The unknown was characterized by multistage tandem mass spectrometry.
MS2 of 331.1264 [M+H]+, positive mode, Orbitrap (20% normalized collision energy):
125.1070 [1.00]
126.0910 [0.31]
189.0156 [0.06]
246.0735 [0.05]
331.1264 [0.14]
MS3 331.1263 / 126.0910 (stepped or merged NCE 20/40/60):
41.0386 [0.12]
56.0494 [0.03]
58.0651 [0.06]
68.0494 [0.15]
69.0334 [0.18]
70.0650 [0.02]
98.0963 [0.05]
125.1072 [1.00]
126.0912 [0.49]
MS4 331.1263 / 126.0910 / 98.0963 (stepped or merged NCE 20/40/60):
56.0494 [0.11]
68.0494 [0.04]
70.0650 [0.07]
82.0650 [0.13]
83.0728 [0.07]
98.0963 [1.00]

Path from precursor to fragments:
C15H18F3N2O3+, minus C8H6F3NO2 gives C7H12NO+, minus CO gives C6H12N+
What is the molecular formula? C15H17F3N2O3
Structure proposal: CC(CN1CCCC1=O)NC(=O)c1ccc(OC(F)(F)F)cc1
